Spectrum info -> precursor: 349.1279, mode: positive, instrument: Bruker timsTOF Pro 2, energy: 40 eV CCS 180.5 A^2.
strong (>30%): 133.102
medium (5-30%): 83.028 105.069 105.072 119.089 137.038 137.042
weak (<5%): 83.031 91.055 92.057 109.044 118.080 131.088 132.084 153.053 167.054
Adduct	[M+H]+
Formula	C19H21FO3S
Groups	benzene ring; aryl fluoride
Smiles	CC(C)c1ccc(CS(=O)Cc2cc(F)cc3c2OCOC3)cc1
